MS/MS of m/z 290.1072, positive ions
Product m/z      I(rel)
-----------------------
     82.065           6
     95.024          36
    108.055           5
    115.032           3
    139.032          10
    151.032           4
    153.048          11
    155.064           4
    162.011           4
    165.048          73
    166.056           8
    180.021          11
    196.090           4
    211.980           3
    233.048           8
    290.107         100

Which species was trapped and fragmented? [M+H]+. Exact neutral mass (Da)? 289.0997. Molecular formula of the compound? C13H15N5OS. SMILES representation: Cc1cn2c(CN(C)C(=O)c3cn[nH]c3)c(C)nc2s1. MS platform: Orbitrap ID-X. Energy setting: merged NCE 20/45/60.
